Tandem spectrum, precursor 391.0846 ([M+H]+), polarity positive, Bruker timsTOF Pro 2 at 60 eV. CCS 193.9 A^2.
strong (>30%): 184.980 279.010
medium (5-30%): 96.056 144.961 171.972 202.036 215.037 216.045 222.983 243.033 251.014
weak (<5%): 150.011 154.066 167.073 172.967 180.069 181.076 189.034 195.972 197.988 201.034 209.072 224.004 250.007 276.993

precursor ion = C17H17Cl2N6O+
formula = C17H16Cl2N6O
smiles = Cn1ncc(CNC(=O)c2nn(-c3ccc(Cl)cc3Cl)c3c2CCC3)n1
